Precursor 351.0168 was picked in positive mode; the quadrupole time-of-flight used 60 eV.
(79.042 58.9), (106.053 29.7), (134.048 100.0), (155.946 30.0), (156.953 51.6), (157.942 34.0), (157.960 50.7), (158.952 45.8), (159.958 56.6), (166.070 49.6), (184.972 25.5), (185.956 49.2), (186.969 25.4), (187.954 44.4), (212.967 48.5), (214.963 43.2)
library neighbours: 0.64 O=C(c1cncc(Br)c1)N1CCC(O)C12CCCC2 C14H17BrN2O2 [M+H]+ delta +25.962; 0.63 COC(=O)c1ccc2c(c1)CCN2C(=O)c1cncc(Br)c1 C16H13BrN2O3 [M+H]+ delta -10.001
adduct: [M+H]+
formula: C15H15BrN2OS
smiles: CCC1c2ccsc2CCN1C(=O)c1cncc(Br)c1
